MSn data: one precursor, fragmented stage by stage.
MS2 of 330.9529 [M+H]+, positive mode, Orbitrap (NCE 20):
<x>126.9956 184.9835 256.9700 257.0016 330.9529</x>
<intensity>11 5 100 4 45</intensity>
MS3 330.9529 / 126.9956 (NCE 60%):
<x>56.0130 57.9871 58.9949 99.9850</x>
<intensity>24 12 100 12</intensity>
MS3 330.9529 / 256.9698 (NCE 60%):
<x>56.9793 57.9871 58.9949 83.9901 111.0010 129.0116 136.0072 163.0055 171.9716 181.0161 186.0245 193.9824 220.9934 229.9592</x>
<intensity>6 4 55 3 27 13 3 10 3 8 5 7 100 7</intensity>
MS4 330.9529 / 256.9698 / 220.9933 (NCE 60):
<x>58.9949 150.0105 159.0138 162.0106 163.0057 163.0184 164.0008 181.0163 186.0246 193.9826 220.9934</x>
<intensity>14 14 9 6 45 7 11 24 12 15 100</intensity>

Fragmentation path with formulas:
C12H9Cl2N2OS2+, minus C8H6Cl2S gives C4H3N2OS+
C12H9Cl2N2OS2+, minus C2H2OS gives C10H7Cl2N2S+, minus ClH gives C10H6ClN2S+
Formula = C12H8Cl2N2OS2
Smiles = O=C1CSC(c2ccc(Cl)cc2Cl)N1c1nccs1
